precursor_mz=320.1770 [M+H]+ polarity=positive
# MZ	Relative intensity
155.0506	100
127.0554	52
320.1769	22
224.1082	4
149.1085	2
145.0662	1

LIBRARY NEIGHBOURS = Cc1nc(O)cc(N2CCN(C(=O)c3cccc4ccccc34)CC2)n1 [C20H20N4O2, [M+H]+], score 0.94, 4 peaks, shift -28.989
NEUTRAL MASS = 319.1685
CANDIDATE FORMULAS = C17H22FN3O2 (+0.4 ppm), C18H26NO2P (-1.2 ppm), C12H23ClFN7 (+3.1 ppm), C20H21N3O (+4.0 ppm), C11H24F3N3O4 (-6.8 ppm); 21 CHNOPSFCl formulas within 10 ppm
FORMULA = C20H21N3O
PRECURSOR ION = C20H22N3O+
FRAGMENTS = 224.1082 C15H14NO+, 155.0506 C11H7O+, 127.0554 C10H7+
RDBE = 12
GROUPS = amide; benzene ring; pyrrolidine; pyrazole
SMILES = Cc1n[nH]c(C)c1C1CCCN1C(=O)c1cccc2ccccc12
INSTRUMENT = Bruker timsTOF Pro 2
COLLISION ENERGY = 20/40/60 eV combined
